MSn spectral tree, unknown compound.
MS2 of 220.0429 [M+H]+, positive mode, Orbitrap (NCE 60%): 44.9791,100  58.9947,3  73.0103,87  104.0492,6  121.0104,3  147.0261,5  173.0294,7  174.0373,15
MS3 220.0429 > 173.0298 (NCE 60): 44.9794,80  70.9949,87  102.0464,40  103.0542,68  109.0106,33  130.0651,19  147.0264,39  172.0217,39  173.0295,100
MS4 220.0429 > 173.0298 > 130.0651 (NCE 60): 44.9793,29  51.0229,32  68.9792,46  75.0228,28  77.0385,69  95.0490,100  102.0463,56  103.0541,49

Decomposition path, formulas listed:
C11H10NO2S+ -(CH3O2)-> C10H7NS+
{"formula": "C11H9NO2S", "smiles": "Cc1cnc(-c2cccc(C(=O)O)c2)s1", "name": "3-(5-methyl-1,3-thiazol-2-yl)benzoic acid"}
